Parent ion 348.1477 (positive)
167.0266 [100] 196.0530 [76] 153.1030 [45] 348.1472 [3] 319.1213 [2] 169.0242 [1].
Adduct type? [M+H]+. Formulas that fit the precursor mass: C13H19F2N5O4 (-0.3 ppm), C18H22ClN3O2 (+1.1 ppm), C12H23F2NO8 (+3.6 ppm), C16H26FNO2S2 (+4.4 ppm), C12H27Cl2N3O4 (+7.4 ppm); 63 CHNOPSFCl formulas within 10 ppm. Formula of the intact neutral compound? C18H22ClN3O2. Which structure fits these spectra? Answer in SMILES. c12cc(Cl)cc(CNCC3CCOC3c3cnn(C)c3)c1OCC2. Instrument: Bruker timsTOF Pro 2. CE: 20 eV. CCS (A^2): 181.3.
